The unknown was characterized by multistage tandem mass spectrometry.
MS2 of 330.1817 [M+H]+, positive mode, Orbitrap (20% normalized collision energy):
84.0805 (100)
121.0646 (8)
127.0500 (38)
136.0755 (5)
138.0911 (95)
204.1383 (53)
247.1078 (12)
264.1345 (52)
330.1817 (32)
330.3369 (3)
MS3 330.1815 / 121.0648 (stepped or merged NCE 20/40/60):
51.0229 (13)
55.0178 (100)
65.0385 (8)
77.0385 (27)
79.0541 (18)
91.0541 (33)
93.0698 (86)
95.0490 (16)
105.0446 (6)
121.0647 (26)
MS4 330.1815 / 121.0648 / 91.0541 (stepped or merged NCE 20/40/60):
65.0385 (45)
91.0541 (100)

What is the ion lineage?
C18H24N3O3+, minus C10H15N3O2 gives C8H9O+, minus CH2O gives C7H7+
Formula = C18H23N3O3
Smiles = C1=CC2CC1CC2C(=O)N1CCC(Oc2ncc(OC)cn2)CC1
